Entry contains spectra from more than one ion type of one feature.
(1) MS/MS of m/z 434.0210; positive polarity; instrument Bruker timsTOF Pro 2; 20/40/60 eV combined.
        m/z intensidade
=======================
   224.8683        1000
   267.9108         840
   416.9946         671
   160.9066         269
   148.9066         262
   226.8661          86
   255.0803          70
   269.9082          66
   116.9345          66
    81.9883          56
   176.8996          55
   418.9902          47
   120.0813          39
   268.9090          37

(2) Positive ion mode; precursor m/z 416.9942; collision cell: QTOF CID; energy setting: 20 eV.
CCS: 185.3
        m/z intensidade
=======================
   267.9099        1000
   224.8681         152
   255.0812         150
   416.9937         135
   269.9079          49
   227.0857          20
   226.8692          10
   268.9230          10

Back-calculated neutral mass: 415.9872 from 434.0210 as [M+NH4]+; 415.9869 from 416.9942 as [M+H]+.
{"formula": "C15H17BrN2O3S2", "fragments": "from the [M+NH4]+ precursor, 416.9946 C15H18BrN2O3S2+, 267.9108 C6H7BrNO2S2+, 255.0803 C11H15N2O3S+, 224.8683 C4H2BrO2S2+, 160.9066 C4H2BrS+", "smiles": "CCc1ccccc1NC(=O)CN(C)S(=O)(=O)c1ccc(Br)s1"}
